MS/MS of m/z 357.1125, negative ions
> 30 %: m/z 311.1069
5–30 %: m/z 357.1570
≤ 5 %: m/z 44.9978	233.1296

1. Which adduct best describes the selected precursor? [M+HCOO]-
2. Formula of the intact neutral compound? C14H20N2O4S
3. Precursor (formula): C15H21N2O6S-
4. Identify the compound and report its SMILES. COc1ccccc1NC(=O)C1CCCN(S(C)(=O)=O)C1
5. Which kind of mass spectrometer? Orbitrap ID-X
6. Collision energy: 15% (normalized)
